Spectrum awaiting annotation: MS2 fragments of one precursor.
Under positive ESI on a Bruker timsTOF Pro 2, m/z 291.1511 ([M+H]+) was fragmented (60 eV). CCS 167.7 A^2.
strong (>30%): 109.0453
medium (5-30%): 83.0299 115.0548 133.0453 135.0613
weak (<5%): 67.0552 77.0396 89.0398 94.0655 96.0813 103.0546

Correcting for [M+H]+, the parent compound comes out at 291.1511 - 1.0073 = 290.1438 Da.
Candidates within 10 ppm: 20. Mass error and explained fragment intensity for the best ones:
C9H19FN8S +0.3 ppm, 84%
C16H19FN2O2 +2.6 ppm, 100%
C16H22N2OS -5.0 ppm, 84%
C11H17F3N6 -9.8 ppm, 84%
Given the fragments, C16H19FN2O2 is the most plausible formula (+2.6 ppm; RDBE 8).
What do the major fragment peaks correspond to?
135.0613 C9H8F+, loss of C7H12N2O2
133.0453 C9H6F+, loss of C7H14N2O2
109.0453 C7H6F+, loss of C9H14N2O2; fluorobenzyl
103.0546 C8H7+, loss of C8H13FN2O2
67.0552 C5H7+, loss of C11H13FN2O2
Annotated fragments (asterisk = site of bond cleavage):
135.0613 *CC(*)Cc1ccc(F)cc1
133.0453 *CC(*)Cc1ccc(F)cc1
109.0453 *Cc1ccc(F)cc1
67.0552 *C1(*)CCCC1
It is 1-cyano-N-[1-(4-fluorophenyl)-3-hydroxypropan-2-yl]cyclopentane-1-carboxamide, C16H19FN2O2; SMILES string N#CC1(C(=O)NC(CO)Cc2ccc(F)cc2)CCCC1.
